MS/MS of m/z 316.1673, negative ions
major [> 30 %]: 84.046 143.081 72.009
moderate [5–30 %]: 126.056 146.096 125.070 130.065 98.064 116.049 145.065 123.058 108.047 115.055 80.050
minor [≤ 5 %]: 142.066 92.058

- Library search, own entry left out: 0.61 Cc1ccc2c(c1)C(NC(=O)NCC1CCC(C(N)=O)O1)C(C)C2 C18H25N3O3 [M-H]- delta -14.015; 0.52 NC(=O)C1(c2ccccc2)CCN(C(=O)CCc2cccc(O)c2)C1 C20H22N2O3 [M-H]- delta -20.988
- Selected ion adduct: [M-H]-
- Which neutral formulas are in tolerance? C9H25ClFN7O2 (+1.1 ppm), C17H23N3O3 (+2.0 ppm), C14H27ClF3NO (+3.9 ppm), C13H27F3NO2P (+4.5 ppm), C17H26ClF2N (+7.5 ppm); 22 CHNOPSFCl formulas within 10 ppm
- From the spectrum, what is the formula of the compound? C17H23N3O3
- Elemental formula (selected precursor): C17H22N3O3-
- Exercise: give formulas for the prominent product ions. 143.081 C6H11N2O2-, 84.046 C4H6NO-, 72.009 C2H2NO2-
- Going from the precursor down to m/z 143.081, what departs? C11H11NO
- SMILES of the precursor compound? NC(=O)C1CCC(CNC(=O)N2CCc3ccccc3CC2)O1
- Instrument: Bruker timsTOF Pro 2
- CE: 60 eV
- CCS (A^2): 178.4
